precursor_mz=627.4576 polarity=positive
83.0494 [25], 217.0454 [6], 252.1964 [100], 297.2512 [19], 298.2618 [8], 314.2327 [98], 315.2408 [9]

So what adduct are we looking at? [2M+H]+
Formula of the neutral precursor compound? C17H31NO4
Which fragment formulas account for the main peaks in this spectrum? 314.2327 C17H32NO4+, 252.1964 C15H26NO2+, 83.0494 C5H7O+
Top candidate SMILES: CC1CC(C(=O)NCC2(OCCO)CCOC2)CC(C)(C)C1
Which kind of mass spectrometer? Bruker timsTOF Pro 2
CE: 40 eV
CCS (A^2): 254.5
